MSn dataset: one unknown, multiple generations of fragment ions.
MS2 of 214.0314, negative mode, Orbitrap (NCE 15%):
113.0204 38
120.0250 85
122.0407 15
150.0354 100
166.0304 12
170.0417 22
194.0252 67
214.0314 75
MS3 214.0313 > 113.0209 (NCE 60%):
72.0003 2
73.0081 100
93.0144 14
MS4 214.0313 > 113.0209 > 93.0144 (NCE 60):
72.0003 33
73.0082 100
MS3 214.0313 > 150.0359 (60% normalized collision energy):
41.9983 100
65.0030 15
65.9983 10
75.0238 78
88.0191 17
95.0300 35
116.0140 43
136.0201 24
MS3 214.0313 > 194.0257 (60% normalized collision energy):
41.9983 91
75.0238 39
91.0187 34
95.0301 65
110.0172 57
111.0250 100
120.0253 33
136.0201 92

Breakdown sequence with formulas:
C9H6F2NO3- -(C3H3NO3)-> C6H3F2- -(FH)-> C6H2F-
C9H6F2NO3- -(CHFO2)-> C8H5FNO-
C9H6F2NO3- -(FH)-> C9H5FNO3-
What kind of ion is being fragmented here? [M-H]-
Molecular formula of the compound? C9H7F2NO3
Connectivity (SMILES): O=C(O)CNC(=O)c1ccc(F)cc1F
